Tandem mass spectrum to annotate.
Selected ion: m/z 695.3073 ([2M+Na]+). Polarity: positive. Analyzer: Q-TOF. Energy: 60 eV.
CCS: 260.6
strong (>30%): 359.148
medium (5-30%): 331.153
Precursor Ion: C38H40N8NaO4+
Formula: C19H20N4O2
Rdbe: 12
Smiles: C1CC(Cn2cccn2)N(C(=O)c2cc(-c3ccc(C)cc3)no2)C1
